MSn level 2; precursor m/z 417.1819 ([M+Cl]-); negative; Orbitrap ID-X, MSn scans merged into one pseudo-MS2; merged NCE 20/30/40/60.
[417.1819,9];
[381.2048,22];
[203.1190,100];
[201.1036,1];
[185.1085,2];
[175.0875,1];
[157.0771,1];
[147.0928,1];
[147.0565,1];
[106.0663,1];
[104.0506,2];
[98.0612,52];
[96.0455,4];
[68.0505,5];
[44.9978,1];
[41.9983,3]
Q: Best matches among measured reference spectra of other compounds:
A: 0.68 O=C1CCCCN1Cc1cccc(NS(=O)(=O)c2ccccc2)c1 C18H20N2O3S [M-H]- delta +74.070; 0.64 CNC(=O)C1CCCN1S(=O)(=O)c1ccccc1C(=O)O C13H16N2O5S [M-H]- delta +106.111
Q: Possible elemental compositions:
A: C18H39O2PS2 (-1.1 ppm), C20H26N6O2 (+2.0 ppm), C18H31N4O3P (-2.3 ppm), C17H30ClF3N4 (+3.6 ppm), C18H36FO3PS (+4.8 ppm); 30 CHNOPSFCl formulas within 5 ppm
Q: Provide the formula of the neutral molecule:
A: C20H26N6O2
Q: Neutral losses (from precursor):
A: ClH (hydrogen chloride) to 381.2048
Q: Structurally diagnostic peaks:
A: 41.9983 = cyanate
Q: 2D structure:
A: N(C(=O)NC1CCc2nnc(C)n2C1)c1cccc(CN2CCCCC2=O)c1
